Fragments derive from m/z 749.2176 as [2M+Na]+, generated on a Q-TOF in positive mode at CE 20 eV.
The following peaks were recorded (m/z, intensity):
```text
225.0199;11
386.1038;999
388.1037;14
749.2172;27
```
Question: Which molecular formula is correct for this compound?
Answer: C18H21NO5S
Question: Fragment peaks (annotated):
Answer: 386.1038 C18H21NNaO5S+
Question: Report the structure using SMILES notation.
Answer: COc1ccc(OC)c(S(=O)(=O)N2CC(C)Oc3cc(C)ccc32)c1
